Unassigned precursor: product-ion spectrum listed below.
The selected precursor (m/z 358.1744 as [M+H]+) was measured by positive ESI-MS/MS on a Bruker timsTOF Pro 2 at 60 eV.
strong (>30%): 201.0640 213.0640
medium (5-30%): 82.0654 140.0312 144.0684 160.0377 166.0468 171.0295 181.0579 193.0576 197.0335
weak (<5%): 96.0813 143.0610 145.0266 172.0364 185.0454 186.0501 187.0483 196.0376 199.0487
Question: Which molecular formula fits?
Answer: C17H22F3N3O2
Question: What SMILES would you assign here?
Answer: COC1(CNCc2nc3cc(C(F)(F)F)ccc3n2C)CCOCC1
